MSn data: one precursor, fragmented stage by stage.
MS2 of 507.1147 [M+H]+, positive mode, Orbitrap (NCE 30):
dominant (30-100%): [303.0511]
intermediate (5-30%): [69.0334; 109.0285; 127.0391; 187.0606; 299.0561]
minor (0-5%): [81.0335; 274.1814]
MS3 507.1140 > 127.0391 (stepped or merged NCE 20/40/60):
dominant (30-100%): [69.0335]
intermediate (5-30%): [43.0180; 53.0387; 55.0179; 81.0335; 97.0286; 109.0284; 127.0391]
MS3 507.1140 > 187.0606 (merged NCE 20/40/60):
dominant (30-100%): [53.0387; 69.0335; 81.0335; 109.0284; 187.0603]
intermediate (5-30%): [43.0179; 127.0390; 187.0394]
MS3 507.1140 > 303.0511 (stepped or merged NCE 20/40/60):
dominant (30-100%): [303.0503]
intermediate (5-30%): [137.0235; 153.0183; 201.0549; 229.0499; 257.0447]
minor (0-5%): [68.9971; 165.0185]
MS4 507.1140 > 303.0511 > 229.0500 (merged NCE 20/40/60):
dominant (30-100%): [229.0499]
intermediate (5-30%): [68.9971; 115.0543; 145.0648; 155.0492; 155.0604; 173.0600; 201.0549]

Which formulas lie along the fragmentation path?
C23H23O13+ -(C17H16O10)-> C6H7O3+
C23H23O13+ -(C15H12O8)-> C8H11O5+
C23H23O13+ -(C8H12O6)-> C15H11O7+
{"formula": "C23H22O13", "np_class": "Shikimates and Phenylpropanoids; Flavonoids; Flavonols", "smiles": "CC(=O)OCC1OC(Oc2c(-c3ccc(O)c(O)c3)oc3cc(O)cc(O)c3c2=O)C(O)C(O)C1O"}
